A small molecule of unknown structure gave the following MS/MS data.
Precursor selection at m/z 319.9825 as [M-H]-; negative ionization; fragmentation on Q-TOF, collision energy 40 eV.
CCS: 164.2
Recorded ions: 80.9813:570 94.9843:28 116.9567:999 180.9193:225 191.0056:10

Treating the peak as [M-H]- leaves a neutral of 319.9825 + 1.0073 = 320.9898 Da.
Elemental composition C11H12ClNO4S2 (+0.5 ppm, RDBE 6), picked from 70 formulas within 10 ppm.
Peak-by-peak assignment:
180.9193 C4H2ClO2S2-, loss of C7H9NO2
116.9567 C4H2ClS-, loss of C7H9NO4S
80.9813 C4HS-, loss of C7H10ClNO4S
Cleavage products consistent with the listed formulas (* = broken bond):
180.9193 *S(=O)(=O)c1ccc(Cl)s1
116.9567 *c1ccc(Cl)s1
80.9813 *c1ccc(*)s1
In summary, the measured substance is COCC(NS(=O)(=O)c1ccc(Cl)s1)c1ccco1, of composition C11H12ClNO4S2.
